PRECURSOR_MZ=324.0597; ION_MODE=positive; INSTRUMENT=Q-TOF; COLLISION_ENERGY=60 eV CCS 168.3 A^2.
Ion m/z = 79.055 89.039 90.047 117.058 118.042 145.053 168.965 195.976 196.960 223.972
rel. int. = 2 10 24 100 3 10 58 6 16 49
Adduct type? [M+H]+
So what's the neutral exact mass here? 323.0521
Elemental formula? C15H18BrNO2
Peak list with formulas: 223.972 C9H7BrNO+, 168.965 C7H6Br+, 117.058 C8H7N+, 90.047 C7H6+, 89.039 C7H5+
Proposed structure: O=C(C1CCCC(O)C1)N1Cc2ccc(Br)cc2C1
